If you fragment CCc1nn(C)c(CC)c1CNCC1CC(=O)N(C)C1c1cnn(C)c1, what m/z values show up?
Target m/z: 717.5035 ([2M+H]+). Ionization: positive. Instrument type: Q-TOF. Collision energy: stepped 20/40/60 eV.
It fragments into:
95.060: 41 <C5H7N2+> | 139.123: 414 <C8H15N2+> | 151.121: 999 <C9H15N2+> | 178.097: 88 <C9H12N3O+> | 359.257: 403 <C19H31N6O+>
CCS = 273.8
